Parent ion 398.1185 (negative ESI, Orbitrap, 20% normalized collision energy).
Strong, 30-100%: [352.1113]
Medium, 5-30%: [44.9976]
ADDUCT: [M+HCOO]-
FORMULA: C19H19N3O2S
FRAGMENTS: 352.1113 C19H18N3O2S-
NEUTRAL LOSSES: CH2O2 (formic acid from the adduct) to 352.1113
SMILES: O=C(Cc1ccsc1)NC1CCN(C(=O)c2ccc3cc[nH]c3c2)C1
